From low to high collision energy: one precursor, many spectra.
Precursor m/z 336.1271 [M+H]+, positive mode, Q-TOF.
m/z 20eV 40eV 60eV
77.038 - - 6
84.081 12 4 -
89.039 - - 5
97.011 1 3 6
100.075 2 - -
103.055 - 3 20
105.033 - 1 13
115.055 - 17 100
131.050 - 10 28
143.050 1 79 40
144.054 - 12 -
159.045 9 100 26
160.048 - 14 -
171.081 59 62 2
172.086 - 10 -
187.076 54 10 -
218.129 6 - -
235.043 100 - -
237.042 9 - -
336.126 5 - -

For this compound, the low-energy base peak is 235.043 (C12H11O3S+) and the high-energy base peak is 115.055 (C9H7+).
Suggest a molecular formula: C17H21NO4S
Q: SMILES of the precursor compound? CCOc1ccc(S(=O)(=O)NCC2CCCO2)c2ccccc12
